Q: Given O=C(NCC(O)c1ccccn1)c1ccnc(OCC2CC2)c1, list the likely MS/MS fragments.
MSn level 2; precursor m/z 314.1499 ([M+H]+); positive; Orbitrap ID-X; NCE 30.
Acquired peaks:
> 242.0924,100 = C13H12N3O2+
> 122.0600,89 = C7H8NO+
> 296.1395,86 = C17H18N3O2+
> 70.0651,78
> 138.0914,59
> 176.0706,53 = C10H10NO2+
> 121.0760,47 = C7H9N2+
> 122.0236,37 = C6H4NO2+
> 314.1470,19
> 55.0543,16 = C4H7+
> 94.0651,13 = C6H8N+
> 224.0818,9 = C13H10N3O+
> 246.1237,8 = C13H16N3O2+
> 260.1026,6 = C13H14N3O3+
> 69.0336,6 = C4H5O+
